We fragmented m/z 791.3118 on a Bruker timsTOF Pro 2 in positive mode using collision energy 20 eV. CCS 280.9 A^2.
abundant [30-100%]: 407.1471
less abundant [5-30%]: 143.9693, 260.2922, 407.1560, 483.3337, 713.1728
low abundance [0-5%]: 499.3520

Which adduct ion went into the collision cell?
[2M+Na]+
What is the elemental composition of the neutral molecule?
C20H24N4O2S
